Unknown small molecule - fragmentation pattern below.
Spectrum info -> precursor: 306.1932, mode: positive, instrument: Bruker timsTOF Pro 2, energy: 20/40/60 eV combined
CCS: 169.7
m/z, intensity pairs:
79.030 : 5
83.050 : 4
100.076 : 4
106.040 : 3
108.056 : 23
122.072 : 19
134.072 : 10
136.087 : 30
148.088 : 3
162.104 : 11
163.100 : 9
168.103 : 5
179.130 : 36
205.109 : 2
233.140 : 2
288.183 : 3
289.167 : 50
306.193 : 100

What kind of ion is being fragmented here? [M+H]+
Proposed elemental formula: C15H23N5O2
Please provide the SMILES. NCC1CCC(C(=O)N2CCCN(c3ncccn3)CC2)O1
